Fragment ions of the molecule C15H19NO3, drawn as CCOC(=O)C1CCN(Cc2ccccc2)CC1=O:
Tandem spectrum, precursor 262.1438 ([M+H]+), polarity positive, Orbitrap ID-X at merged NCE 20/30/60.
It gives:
#Peak m/z,rel_int,annotation
65.039,2,C5H5+
91.054,100,C7H7+
97.052,2,C5H7NO+
98.060,4,C5H8NO+
159.080,2,C11H11O+
170.096,2,C12H12N+
171.089,9,C8H13NO3+
188.107,13,C12H14NO+
216.102,36,C13H14NO2+
262.144,13,C15H20NO3+
